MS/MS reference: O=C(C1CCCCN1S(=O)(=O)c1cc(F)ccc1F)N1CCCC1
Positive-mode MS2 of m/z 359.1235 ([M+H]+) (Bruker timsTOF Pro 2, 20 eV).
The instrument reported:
S, > 30 %	260.0560, 359.1246
M, 5–30 %	263.9968, 276.0507, 262.0530
W, ≤ 5 %	72.0810, 309.0171
CCS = 172.9
